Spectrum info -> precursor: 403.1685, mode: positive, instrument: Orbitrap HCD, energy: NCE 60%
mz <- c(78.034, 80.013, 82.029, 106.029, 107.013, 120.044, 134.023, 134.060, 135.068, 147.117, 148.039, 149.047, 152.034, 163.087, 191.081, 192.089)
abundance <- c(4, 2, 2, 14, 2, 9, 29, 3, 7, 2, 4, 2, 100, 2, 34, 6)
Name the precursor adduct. [M+H]+. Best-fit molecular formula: C21H26N2O4S. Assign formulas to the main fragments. 191.081 C10H11N2O2+, 134.023 C7H4NO2+, 106.029 C6H4NO+. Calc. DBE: 10. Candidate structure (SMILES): Cc1c(C)c(C)c(S(=O)(=O)Nc2ccc3c(c2)C(=O)N(C)CCO3)c(C)c1C.
